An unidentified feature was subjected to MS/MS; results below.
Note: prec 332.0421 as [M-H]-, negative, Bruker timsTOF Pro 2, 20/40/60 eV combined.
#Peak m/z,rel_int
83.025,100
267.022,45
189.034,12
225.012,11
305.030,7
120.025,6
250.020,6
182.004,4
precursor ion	C13H10ClF3N3O2-
fragments	267.022 C11H7ClFN3O2-, 120.025 C7H3FN-, 83.025 C3H3N2O-
formula	C13H11ClF3N3O2
groups	amide; benzene ring; aryl fluoride; aryl chloride
smiles	Cc1nc(C(NC(=O)C(C)(F)F)c2ccc(Cl)c(F)c2)no1
